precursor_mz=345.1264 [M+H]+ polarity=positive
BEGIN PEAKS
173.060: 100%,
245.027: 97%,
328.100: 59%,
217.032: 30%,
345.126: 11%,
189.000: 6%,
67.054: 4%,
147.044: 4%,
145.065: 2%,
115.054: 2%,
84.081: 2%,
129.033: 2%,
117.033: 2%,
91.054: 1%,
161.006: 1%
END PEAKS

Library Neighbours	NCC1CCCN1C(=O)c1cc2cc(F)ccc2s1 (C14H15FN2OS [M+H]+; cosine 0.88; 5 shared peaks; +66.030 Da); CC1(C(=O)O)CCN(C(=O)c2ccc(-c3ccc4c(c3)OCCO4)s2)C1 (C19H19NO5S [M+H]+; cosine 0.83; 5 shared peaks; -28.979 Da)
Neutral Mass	344.1195
Formula	C18H20N2O3S
Fragments	328.100 C18H18NO3S+; 245.027 C13H9O3S+; 217.032 C12H9O2S+; 189.000 C10H5O2S+; 67.054 C5H7+
Neutral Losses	H3N (ammonia) to 328.100
Smiles	NC(CNC(=O)c1ccc(-c2ccc3c(c2)OCCO3)s1)C1CC1
Instrument	Orbitrap ID-X, MSn scans merged into one pseudo-MS2
Collision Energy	NCE 15/20/40/60 merged
